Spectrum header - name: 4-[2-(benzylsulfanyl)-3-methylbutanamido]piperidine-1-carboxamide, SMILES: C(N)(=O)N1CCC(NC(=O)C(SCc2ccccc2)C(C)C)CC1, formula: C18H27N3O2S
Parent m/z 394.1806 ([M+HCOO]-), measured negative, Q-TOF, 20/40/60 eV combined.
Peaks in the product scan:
big peaks, 30-100%: 183.1505; 305.1687
mid-size peaks, 5-30%: 348.1758; 100.0753
Ion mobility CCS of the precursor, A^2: 193.3
